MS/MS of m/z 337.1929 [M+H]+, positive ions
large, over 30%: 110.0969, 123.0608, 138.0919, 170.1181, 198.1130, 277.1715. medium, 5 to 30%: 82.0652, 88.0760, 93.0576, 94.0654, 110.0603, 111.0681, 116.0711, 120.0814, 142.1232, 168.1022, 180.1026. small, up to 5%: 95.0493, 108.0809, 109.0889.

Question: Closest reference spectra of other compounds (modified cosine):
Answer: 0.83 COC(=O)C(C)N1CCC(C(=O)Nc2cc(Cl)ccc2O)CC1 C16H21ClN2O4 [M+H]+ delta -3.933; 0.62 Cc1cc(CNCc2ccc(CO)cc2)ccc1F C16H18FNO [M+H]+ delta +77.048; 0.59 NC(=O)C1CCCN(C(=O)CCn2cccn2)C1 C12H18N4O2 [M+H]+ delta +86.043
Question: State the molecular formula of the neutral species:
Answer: C18H25FN2O3
Question: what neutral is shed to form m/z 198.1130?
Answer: C8H10FN
Question: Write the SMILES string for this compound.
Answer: COC(=O)C(C)N1CCC(C(=O)NCc2ccc(C)c(F)c2)CC1
Question: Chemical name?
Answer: methyl 2-(4-{[(3-fluoro-4-methylphenyl)methyl]carbamoyl}piperidin-1-yl)propanoate
Question: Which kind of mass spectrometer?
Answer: Bruker timsTOF Pro 2
Question: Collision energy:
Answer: 40 eV
Question: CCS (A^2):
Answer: 184.0
